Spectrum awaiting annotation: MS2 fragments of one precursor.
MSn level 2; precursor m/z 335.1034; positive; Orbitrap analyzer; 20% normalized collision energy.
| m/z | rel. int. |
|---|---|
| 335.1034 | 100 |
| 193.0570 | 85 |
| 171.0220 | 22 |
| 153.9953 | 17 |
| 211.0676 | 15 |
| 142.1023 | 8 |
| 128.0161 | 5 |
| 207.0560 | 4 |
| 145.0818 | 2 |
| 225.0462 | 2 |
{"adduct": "[M+H]+", "formula": "C14H17F3N2O2S", "smiles": "C1CC(CNC(=O)c2ccc(C(N)=O)s2)CCC1C(F)(F)F"}
